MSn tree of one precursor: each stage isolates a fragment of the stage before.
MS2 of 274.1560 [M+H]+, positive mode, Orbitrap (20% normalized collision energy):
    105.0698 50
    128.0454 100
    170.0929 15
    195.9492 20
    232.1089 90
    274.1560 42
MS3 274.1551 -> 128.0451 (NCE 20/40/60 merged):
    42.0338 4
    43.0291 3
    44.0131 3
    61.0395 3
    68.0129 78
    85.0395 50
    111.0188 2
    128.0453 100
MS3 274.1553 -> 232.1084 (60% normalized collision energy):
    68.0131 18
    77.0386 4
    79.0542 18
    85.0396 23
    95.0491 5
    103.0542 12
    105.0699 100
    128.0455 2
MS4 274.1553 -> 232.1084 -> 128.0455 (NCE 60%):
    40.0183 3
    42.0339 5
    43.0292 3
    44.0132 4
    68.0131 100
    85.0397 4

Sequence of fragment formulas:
C15H20N3O2+ -(C11H14)-> C4H6N3O2+
C15H20N3O2+ -(C3H6)-> C12H14N3O2+ -(C8H8)-> C4H6N3O2+
Which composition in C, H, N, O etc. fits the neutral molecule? C15H19N3O2. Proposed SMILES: c1ccccc1C(C)Nc1cc(=O)n(C(C)C)c(=O)[nH]1. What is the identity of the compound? Mavacamten.
